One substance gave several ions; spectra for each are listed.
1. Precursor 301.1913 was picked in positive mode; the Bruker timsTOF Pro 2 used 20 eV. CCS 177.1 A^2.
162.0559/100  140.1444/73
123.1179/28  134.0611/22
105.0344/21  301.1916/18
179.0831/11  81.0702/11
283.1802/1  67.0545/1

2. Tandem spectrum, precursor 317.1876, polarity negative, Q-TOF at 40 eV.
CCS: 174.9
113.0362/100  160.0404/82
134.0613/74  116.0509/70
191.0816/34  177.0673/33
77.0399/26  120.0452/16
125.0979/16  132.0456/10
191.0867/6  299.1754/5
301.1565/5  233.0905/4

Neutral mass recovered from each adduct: 318.1946 from 301.1913 as [M+H-H2O]+, 318.1949 from 317.1876 as [M-H]-.
Molecular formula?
C18H26N2O3
Can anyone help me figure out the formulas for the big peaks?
from the [M+H-H2O]+ precursor, 162.0559 C9H8NO2+, 140.1444 C9H18N+, 134.0611 C8H8NO+, 123.1179 C9H15+, 105.0344 C7H5O+
Putative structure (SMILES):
CC(O)(CNC(=O)CNC(=O)c1ccccc1)C1CCCCC1
